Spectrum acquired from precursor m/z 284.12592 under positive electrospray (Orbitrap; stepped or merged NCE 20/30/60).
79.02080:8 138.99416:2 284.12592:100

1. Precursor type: [M+Na]+
2. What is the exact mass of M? 261.1365
3. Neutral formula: C15H19NO3
